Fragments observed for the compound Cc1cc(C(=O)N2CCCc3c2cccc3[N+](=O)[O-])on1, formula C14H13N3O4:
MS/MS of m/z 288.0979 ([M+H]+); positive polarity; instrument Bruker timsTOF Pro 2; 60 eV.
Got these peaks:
HIGH [> 30 %] at m/z 82.029 [C4H4NO+],117.057 [C8H7N+].
MID [5–30 %] at m/z 115.055 [C9H7+],130.065 [C9H8N+],110.024 [C5H4NO2+],116.050 [C8H6N+],91.041 [C6H5N+],77.039 [C6H5+],144.081 [C10H10N+],103.055 [C8H7+],132.082 [C9H10N+],90.034 [C6H4N+],89.040 [C7H5+],104.049 [C7H6N+],131.076 [C9H9N+],102.044.
LOW [≤ 5 %] at m/z 79.041,91.056 [C7H7+],92.050 [C6H6N+],116.044.
CCS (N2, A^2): 164.0
